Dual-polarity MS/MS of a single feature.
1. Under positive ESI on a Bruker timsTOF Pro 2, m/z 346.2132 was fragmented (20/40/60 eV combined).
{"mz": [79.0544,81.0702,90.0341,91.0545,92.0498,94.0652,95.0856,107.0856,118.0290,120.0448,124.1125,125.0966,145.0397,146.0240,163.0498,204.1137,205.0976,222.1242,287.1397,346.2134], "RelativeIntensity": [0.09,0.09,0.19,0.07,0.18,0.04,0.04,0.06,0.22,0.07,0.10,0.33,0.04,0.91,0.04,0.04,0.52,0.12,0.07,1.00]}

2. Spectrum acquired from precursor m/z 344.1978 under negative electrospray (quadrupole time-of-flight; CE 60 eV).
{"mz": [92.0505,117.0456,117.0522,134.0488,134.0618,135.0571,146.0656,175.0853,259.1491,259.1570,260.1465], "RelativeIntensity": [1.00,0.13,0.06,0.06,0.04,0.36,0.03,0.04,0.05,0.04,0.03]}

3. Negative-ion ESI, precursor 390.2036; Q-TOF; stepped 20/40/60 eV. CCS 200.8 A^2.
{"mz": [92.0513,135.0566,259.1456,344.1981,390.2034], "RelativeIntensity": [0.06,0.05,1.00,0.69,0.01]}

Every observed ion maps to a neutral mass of 345.2059 from 346.2132 as [M+H]+, 345.2051 from 344.1978 as [M-H]-, 345.2054 from 390.2036 as [M+HCOO]-.
FORMULA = C19H27N3O3
FRAGMENTS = from the [M-H]- precursor, 135.0571 C7H7N2O-; 134.0618 C8H8NO-; 134.0488 C7H6N2O-; 117.0456 C7H5N2-; 92.0505 C6H6N-
SMILES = CC(C)NC(=O)Nc1cccc(C(=O)NC2(C)CCOC2C2CC2)c1
NAME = N-(2-cyclopropyl-3-methyloxolan-3-yl)-3-{[(propan-2-yl)carbamoyl]amino}benzamide
